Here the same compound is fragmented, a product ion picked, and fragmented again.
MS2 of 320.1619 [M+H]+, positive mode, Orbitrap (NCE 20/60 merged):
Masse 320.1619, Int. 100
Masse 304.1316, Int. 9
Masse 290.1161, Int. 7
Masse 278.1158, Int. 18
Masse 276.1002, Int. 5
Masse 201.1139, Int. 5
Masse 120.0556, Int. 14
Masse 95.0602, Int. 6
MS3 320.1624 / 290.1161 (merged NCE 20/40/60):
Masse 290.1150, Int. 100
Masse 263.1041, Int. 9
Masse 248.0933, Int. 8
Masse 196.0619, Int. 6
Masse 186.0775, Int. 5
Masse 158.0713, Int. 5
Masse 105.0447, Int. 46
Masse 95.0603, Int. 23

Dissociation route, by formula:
C17H18N7+, minus C2H6 gives C15H12N7+
FORMULA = C17H17N7
CLASS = Pyrimidines and pyrimidine derivatives
NAME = Pik-iii
SMILES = Nc1ncc(-c2ccnc(Nc3ccncc3)n2)c(CC2CC2)n1
